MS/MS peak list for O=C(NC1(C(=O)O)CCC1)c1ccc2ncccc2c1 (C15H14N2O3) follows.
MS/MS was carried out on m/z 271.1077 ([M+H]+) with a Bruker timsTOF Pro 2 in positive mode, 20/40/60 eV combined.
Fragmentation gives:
Mz 271.108 Int 100
Mz 129.058 Int 97
Mz 225.103 Int 26
Mz 243.077 Int 24
Mz 199.087 Int 17
Mz 184.064 Int 12
Mz 158.061 Int 11
Mz 197.071 Int 7
